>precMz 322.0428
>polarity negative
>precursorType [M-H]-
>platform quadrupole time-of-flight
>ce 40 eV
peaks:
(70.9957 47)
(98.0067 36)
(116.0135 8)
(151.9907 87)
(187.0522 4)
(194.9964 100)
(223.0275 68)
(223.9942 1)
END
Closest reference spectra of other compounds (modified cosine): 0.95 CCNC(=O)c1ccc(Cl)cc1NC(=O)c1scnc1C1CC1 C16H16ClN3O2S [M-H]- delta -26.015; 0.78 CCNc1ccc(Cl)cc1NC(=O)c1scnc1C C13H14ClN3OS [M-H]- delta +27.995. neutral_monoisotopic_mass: 323.0495. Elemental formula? C14H14ClN3O2S. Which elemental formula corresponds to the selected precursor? C14H13ClN3O2S-. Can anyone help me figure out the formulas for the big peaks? 223.0275 C10H8ClN2O2-; 194.9964 C8H4ClN2O2-; 151.9907 C7H3ClNO-; 116.0135 C7H2NO-; 98.0067 C4H4NS-. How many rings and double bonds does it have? 9. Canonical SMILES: CCNC(=O)c1cc(Cl)ccc1NC(=O)c1scnc1C. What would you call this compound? N-[4-chloro-2-(ethylcarbamoyl)phenyl]-4-methyl-1,3-thiazole-5-carboxamide.
